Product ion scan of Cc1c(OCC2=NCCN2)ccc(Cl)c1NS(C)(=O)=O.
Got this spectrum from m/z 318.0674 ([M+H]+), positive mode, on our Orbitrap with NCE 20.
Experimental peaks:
```
84.068;0.75
85.076;0.10
195.032;0.03
203.105;0.09
239.082;1.00
318.068;0.66
```
